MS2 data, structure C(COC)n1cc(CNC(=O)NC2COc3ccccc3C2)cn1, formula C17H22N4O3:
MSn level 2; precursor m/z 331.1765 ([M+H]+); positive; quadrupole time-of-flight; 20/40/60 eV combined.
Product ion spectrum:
m/z        相対強度       帰属
81.0454    11         C4H5N2+
95.0608    13         C5H7N2+
107.0608   4          C6H7N2+
127.0872   100        C6H11N2O+
133.0652   2          C9H9O+
139.0870   39         C7H11N2O+
150.0668   2          C7H8N3O+
182.0927   6          C8H12N3O2+
331.1769   9          C17H23N4O3+
CCS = 186.2
